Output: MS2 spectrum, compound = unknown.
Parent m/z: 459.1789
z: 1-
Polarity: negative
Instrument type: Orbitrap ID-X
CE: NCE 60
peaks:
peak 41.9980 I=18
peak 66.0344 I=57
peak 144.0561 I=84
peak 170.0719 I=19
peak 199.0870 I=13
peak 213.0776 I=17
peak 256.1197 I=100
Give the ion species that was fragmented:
[M+HCOO]-
Deduce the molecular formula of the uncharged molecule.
C23H22N6O2
2D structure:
O=C(Cc1c[nH]c2ccccc12)N1CCN(C(=O)c2cc(-c3ccncc3)n[nH]2)CC1
Name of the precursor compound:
2-(1H-INDOL-3-YL)-1-{4-[5-(PYRIDIN-4-YL)-1H-PYRAZOLE-3-CARBONYL]PIPERAZIN-1-YL}ETHAN-1-ONE
